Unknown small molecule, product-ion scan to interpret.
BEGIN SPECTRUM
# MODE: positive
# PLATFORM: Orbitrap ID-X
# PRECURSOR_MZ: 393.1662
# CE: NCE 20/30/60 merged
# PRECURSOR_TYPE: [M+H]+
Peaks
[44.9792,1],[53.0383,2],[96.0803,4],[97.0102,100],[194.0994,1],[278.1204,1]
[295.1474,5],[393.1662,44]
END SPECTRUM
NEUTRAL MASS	392.1592
PRECURSOR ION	C20H29N2O2S2+
FRAGMENTS	295.1474 C15H23N2O2S+, 97.0102 C5H5S+, 96.0803 C6H10N+
FORMULA	C20H28N2O2S2
RDBE	8
GROUPS	tertiary amine; sulfonamide; benzene ring; piperidine; thiophene
SMILES	CC(C)c1ccc(S(=O)(=O)NCC2CCN(Cc3cccs3)CC2)cc1
